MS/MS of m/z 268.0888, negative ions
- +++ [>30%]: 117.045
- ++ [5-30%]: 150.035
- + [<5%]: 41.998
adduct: [M-H]-
neutral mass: 269.0964
candidate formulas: C7H16FN5O3S (+1.1 ppm), C15H12FN3O (-1.4 ppm), C10H12F5N3 (+3.5 ppm); 11 CHNOPSFCl formulas within 5 ppm
formula: C15H12FN3O
fragments: 117.045 C7H5N2-, 41.998 CNO-
smiles: n12ccnc1ccc(C(=O)Nc1ccc(F)cc1C)c2
instrument: Orbitrap ID-X
collision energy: NCE 45%
